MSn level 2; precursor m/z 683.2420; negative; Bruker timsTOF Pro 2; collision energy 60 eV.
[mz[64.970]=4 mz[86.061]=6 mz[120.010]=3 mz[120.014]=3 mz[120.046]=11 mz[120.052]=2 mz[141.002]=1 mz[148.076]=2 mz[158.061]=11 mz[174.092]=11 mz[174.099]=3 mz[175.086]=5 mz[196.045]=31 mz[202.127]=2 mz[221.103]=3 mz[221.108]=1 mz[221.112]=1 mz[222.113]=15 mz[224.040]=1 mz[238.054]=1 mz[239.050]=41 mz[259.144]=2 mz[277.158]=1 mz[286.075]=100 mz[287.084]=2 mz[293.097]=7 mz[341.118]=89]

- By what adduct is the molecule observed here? [2M-H]-
- Assigned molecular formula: C15H22N2O5S
- Product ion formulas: 341.118 C15H21N2O5S-; 286.075 C12H16NO5S-; 222.113 C12H16NO3-; 174.092 C11H12NO-; 158.061 C10H8NO-; 120.046 C7H6NO-; 86.061 C4H8NO-; 64.970 HO2S-
- Which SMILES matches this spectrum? C=CCNS(=O)(=O)c1cccc(C(=O)NCC(C)(CO)CO)c1
